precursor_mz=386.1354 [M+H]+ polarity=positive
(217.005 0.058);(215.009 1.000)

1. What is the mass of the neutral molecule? 385.1272
2. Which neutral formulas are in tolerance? C17H21F2N3O3S (+2.5 ppm), C11H21ClF5N5O2 (-5.9 ppm), C15H20F5N3OS (+8.8 ppm); 119 CHNOPSFCl formulas within 10 ppm
3. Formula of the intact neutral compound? C17H21F2N3O3S
4. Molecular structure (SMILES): Cn1nc(C(F)F)c2cc(C(=O)N3CCOCC4(CCOCC4)C3)sc21
5. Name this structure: 11-[3-(difluoromethyl)-1-methyl-1H-thieno[2,3-c]pyrazole-5-carbonyl]-3,8-dioxa-11-azaspiro[5.6]dodecane
6. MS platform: Bruker timsTOF Pro 2
7. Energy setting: 40 eV
8. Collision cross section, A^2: 185.5
